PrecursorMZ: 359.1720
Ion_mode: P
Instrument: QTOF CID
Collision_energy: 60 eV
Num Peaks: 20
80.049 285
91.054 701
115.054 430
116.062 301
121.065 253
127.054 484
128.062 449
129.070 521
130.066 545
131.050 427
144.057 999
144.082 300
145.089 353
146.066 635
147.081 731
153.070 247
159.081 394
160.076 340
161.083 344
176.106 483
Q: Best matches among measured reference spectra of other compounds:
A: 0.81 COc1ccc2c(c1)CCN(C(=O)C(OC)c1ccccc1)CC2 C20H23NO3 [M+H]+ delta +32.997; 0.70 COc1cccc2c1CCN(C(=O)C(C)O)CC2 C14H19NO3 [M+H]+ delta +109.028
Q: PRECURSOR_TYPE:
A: [M+H]+
Q: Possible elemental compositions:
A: C18H22N4O4 (+1.7 ppm), C20H26ClF3 (-7.8 ppm), C11H27N4O7P (+8.3 ppm); 67 CHNOPSFCl formulas within 10 ppm
Q: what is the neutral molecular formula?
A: C18H22N4O4
Q: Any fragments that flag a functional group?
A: 91.054 = benzyl/tropylium
Q: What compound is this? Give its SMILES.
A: OC1COCC1n1cc(C(=O)N2CCc3ccc(OC)cc3CC2)nn1
